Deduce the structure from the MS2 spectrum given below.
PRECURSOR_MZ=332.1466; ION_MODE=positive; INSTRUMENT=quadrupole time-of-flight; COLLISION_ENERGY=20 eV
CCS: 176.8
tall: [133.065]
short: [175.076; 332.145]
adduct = [M+H]+
formula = C19H19F2NO2
groups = amide; benzene ring
smiles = C1(CC(=O)Nc2cccc(C(C)(F)F)c2)OCCc2ccccc21
name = N-[3-(1,1-difluoroethyl)phenyl]-2-(3,4-dihydro-1H-2-benzopyran-1-yl)acetamide
